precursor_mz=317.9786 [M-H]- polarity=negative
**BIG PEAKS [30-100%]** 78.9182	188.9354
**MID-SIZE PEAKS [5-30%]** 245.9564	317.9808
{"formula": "C11H11BrFNO4", "smiles": "O=C(O)CCNC(=O)COc1ccc(F)cc1Br", "name": "3-[2-(2-bromo-4-fluorophenoxy)acetamido]propanoic acid", "instrument": "Bruker timsTOF Pro 2", "collision_energy": "stepped 20/40/60 eV", "ccs": "179.7"}
